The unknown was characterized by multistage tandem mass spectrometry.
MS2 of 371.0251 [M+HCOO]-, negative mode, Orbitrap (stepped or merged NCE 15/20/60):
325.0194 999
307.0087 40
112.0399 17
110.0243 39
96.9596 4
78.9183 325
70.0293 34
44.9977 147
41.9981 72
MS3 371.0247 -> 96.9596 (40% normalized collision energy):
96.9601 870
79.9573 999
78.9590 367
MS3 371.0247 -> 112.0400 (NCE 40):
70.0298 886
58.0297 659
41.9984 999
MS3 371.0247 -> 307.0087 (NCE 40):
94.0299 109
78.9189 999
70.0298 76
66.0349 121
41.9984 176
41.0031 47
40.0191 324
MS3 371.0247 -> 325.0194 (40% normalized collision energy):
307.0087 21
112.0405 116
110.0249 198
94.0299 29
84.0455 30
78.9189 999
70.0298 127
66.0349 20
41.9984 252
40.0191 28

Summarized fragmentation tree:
C14H16BrN2O5- -(C9H10BrNO3)-> C5H6NO2-
C14H16BrN2O5- -(CH4O3)-> C13H12BrN2O2-
C14H16BrN2O5- -(CH2O2)-> C13H14BrN2O3-
Q: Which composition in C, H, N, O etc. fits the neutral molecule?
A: C13H15BrN2O3
Q: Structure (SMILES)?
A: COc1cc(Br)cc(CNC(=O)C2CC2C(N)=O)c1
